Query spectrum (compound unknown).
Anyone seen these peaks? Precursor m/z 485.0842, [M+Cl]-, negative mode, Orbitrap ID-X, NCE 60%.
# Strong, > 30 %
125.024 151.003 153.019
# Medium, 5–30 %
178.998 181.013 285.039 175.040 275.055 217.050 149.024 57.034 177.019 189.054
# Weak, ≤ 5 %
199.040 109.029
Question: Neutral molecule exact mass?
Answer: 450.1162
Question: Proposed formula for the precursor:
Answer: C21H22ClO11-
Question: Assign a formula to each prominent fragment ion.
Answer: 181.013 C8H5O5-; 178.998 C8H3O5-; 153.019 C7H5O4-; 151.003 C7H3O4-; 125.024 C6H5O3-
Question: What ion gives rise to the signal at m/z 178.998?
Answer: C8H3O5-
Question: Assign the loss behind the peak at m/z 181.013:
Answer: C13H17ClO6
Question: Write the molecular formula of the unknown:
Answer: C21H22O11
Question: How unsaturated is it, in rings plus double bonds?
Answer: 11
Question: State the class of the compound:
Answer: Flavonoid glycosides
Question: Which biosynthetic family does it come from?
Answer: Shikimates and Phenylpropanoids > Flavonoids
Question: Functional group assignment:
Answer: ketone, phenol, alcohol, glycoside, benzene ring
Question: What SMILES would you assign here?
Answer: CC1OC(Oc2cc(O)c3c(c2)OC(c2ccc(O)c(O)c2)C(O)C3=O)C(O)C(O)C1O
Question: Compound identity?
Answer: Taxifolin 7-O-rhamnoside
Question: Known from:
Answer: Hypericum japonicum
